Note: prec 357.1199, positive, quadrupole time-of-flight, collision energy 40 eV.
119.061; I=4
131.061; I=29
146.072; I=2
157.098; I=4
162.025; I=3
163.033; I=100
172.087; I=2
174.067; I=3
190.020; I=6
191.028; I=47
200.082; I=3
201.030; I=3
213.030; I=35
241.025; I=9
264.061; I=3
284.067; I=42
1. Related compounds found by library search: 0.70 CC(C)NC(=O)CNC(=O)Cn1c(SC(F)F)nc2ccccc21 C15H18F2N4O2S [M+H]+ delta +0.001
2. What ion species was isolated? [M+H]+
3. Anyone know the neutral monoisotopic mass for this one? 356.1119
4. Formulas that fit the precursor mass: C15H18F2N4O2S (+2.2 ppm), C18H12N8O (-2.2 ppm), C12H25ClN4O2S2 (+5.3 ppm), C10H16F4N8S (-8.0 ppm); 102 CHNOPSFCl formulas within 10 ppm
5. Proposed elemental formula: C15H18F2N4O2S
6. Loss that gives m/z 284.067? C3H7NO
7. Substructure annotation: amide; thioether; benzene ring; imidazole
8. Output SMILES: CCNC(=O)C(C)NC(=O)Cn1c(SC(F)F)nc2ccccc21
